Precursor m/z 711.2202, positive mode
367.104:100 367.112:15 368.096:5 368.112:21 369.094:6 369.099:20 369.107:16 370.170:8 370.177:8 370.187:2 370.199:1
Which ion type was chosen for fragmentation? [2M+Na]+
State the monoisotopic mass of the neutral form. 344.1152
Which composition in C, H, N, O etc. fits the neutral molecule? C16H17ClN6O
Which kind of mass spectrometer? Bruker timsTOF Pro 2
Energy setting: 40 eV
Collision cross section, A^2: 263.1
